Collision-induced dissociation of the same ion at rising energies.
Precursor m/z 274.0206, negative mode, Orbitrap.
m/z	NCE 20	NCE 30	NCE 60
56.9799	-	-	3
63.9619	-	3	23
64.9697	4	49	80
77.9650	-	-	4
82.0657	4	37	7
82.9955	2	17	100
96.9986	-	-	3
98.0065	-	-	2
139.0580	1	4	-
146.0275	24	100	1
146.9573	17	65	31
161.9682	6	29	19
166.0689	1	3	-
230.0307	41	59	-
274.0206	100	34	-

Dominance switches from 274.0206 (C10H12NO4S2-) to 82.9955 (C4H3S-) across the collision energy range.
Note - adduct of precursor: [M-H]-. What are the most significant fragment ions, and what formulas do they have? 230.0307 C9H12NO2S2-, 161.9682 C4H4NO2S2-, 146.9573 C4H3O2S2-, 146.0275 C5H8NO2S-, 82.9955 C4H3S-, 82.0657 C5H8N-, 64.9697 HO2S-, 63.9619 O2S-. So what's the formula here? C10H13NO4S2. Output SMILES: O=C(O)C1CCN(S(=O)(=O)c2ccsc2)CC1.
